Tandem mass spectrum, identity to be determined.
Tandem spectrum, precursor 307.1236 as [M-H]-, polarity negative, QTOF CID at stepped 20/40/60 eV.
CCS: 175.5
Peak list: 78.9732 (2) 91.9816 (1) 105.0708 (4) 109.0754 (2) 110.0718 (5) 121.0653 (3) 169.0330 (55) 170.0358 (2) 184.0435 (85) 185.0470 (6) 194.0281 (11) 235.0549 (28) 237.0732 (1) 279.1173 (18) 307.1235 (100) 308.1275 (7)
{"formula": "C14H20N4O2S", "smiles": "CCc1ccccc1S(=O)(=O)NCc1cn(C(C)C)nn1", "name": "2-ethyl-N-{[1-(propan-2-yl)-1H-1,2,3-triazol-4-yl]methyl}benzene-1-sulfonamide"}
